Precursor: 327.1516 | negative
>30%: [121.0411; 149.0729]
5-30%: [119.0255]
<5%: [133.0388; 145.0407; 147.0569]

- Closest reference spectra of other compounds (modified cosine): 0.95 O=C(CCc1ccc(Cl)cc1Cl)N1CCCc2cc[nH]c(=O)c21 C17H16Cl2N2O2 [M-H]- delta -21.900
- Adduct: [M-H]-
- neutral_monoisotopic_mass: 328.1587
- Possible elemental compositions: C19H21FN2O2 (+0.5 ppm), C13H27Cl2FN4 (-2.5 ppm), C18H26ClFO2 (-5.1 ppm); 40 CHNOPSFCl formulas within 10 ppm
- Provide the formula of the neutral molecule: C19H21FN2O2
- Moieties: amide; benzene ring; pyridine; aryl fluoride
- Which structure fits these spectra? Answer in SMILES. c1cc2c(c(=O)[nH]1)N(C(=O)CC(C)Cc1cccc(F)c1)CCC2
- Instrument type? Bruker timsTOF Pro 2
- Which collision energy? 60 eV
- CCS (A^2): 180.5
